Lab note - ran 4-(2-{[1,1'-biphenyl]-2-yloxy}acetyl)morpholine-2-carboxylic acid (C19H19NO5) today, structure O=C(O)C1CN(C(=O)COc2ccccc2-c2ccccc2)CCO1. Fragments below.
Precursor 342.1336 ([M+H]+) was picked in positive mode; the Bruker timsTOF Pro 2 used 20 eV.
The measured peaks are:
(86.0606,12)
(127.0631,3)
(132.0660,21)
(144.0658,26)
(155.0859,16)
(165.0703,4)
(170.0726,3)
(172.0607,10)
(183.0808,64)
(211.0759,2)
(268.1336,4)
(296.1286,45)
(342.1340,100)
